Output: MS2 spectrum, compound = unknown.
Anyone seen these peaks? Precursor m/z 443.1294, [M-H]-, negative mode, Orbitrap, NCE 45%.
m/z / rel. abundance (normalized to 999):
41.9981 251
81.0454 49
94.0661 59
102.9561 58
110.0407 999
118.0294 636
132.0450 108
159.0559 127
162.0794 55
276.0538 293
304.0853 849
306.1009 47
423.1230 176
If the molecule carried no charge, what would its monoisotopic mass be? 444.1364. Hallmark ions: 41.9981 = cyanate. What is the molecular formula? C22H22ClFN4O3. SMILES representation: O=C(CN1CCC2(CC1)NC(=O)N(Cc1ccc(Cl)cc1)C2=O)Nc1ccccc1F.
